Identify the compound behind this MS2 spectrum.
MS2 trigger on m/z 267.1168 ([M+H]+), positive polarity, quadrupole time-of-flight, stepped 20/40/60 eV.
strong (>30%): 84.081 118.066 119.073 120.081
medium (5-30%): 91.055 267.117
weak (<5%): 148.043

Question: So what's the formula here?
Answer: C13H18N2O2S
Question: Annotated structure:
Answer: O=S(=O)(C1CCCNC1)N1CCc2ccccc21
